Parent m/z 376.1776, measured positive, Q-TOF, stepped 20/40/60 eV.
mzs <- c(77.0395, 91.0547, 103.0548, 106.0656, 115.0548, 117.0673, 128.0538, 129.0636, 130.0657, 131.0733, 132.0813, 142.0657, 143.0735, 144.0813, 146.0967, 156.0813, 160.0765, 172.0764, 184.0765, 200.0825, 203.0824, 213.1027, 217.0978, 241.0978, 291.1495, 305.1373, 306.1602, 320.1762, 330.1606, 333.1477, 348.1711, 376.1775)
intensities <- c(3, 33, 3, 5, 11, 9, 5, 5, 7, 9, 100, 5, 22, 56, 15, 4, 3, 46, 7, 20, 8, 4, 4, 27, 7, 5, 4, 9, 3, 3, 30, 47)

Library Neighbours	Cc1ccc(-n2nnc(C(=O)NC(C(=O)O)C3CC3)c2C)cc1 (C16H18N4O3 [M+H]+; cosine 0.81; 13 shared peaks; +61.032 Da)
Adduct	[M+H]+
Formula	C21H21N5O2
Fragments	203.0824 C11H11N2O2+, 200.0825 C11H10N3O+, 144.0813 C10H10N+, 143.0735 C10H9N+, 132.0813 C9H10N+, 131.0733 C9H9N+, 115.0548 C9H7+, 91.0547 C7H7+
Smiles	Cc1ccc(-n2nnc(C(=O)Nc3ccc4c(c3)C(=O)N(C)CC4)c2C)cc1
